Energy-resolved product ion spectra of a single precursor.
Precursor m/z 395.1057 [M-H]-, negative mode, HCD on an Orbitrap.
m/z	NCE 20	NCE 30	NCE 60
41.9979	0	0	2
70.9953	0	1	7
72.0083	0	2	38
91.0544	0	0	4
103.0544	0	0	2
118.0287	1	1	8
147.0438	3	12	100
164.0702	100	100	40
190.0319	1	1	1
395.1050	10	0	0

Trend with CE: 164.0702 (C9H10NO2-) dominant early, 147.0438 (C9H7O2-) dominant late.
What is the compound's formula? C21H20N2O4S. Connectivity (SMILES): COc1ccccc1-c1nc(CC(=O)NC(Cc2ccccc2)C(=O)O)cs1.
